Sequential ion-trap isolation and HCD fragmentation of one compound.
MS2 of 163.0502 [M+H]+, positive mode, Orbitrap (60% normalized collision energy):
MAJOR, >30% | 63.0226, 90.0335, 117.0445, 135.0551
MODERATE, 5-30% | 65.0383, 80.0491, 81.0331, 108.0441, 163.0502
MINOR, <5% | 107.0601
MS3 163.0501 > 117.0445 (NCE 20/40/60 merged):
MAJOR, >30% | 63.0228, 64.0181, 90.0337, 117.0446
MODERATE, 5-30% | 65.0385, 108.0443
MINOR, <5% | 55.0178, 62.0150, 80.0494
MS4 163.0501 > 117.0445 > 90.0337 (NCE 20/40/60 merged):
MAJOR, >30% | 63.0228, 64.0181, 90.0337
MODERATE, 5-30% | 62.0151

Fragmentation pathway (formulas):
C8H7N2O2+ -(CH2O2)-> C7H5N2+ -(CHN)-> C6H4N+
Empirical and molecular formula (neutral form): C8H6N2O2
SMILES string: O=C(O)c1cccn2ccnc12
